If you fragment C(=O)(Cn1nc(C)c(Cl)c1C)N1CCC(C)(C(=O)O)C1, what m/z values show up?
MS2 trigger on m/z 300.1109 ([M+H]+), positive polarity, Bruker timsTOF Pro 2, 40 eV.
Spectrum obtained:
S (> 30 %): 143.038 [C6H8ClN2+] | M (5–30 %): 116.027, 142.087 [C7H12NO2+] | W (≤ 5 %): 84.082 [C5H10N+], 102.012
Collision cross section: 169.1
